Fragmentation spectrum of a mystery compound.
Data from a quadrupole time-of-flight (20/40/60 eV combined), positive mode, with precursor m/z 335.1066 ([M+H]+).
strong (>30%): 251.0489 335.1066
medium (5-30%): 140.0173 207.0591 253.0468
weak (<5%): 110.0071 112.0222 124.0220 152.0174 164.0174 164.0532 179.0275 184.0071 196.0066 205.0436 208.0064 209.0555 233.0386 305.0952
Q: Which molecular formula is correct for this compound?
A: C16H18N2O4S
Q: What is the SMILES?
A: s1c(C(=O)OCC2(C)COC2)c(C)c2c(=O)n3c(nc12)CCC3
